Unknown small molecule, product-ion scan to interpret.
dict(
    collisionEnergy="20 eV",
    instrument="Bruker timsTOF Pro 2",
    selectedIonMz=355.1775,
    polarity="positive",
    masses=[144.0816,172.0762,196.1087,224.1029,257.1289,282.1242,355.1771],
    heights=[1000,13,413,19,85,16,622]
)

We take [M+H]+, so the intact neutral weighs 355.1775 - 1.0073 = 354.1702 Da.
52 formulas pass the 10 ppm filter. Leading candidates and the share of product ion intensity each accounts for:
C12H22N10OS +1.0 ppm, 100%
C19H22N4O3 +2.9 ppm, 100%
C14H23ClN8O +5.3 ppm, 100%
C13H23N8O2P +5.8 ppm, 100%
Tie-break: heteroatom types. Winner C19H22N4O3 (+2.9 ppm, RDBE 11); runner-up C12H22N10OS needs more element kinds.
The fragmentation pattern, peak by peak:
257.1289 C15H17N2O2+, loss of C4H6N2O
196.1087 C9H14N3O2+, loss of C10H9NO
144.0816 C10H10N+, loss of C9H13N3O3
Bond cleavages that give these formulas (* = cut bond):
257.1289 *C1CC(O)CN1C(=O)Cn1cc(C)c2ccccc21
196.1087 *C(=O)N1CC(*)CC1c1nnc(CC)o1
144.0816 *Cn1cc(C)c2ccccc21
Result: 1-[(2R,4R)-2-(5-ethyl-1,3,4-oxadiazol-2-yl)-4-hydroxypyrrolidin-1-yl]-2-(3-methyl-1H-indol-1-yl)ethan-1-one | C19H22N4O3 | CCc1nnc(C2CC(O)CN2C(=O)Cn2cc(C)c3ccccc32)o1
